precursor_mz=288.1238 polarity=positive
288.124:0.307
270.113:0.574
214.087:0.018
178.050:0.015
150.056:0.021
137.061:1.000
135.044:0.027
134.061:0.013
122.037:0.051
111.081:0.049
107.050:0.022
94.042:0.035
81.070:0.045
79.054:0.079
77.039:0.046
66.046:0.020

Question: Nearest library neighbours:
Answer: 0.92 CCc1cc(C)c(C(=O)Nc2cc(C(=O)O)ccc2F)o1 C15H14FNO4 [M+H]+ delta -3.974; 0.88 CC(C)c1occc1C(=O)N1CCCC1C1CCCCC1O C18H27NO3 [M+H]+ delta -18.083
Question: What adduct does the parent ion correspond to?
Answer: [M+H]+
Question: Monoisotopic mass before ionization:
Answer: 287.1158
Question: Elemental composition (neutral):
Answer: C16H17NO4
Question: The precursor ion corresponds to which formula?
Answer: C16H18NO4+
Question: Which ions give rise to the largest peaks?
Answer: 270.113 C16H16NO3+; 137.061 C8H9O2+; 122.037 C7H6O2+; 111.081 C7H11O+; 94.042 C6H6O+; 81.070 C6H9+; 79.054 C6H7+; 77.039 C6H5+
Question: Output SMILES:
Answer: CCc1cc(C)c(C(=O)Nc2cc(C(=O)O)ccc2C)o1
Question: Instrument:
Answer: Bruker timsTOF Pro 2
Question: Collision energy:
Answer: 20/40/60 eV combined
Question: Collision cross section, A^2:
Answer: 171.2
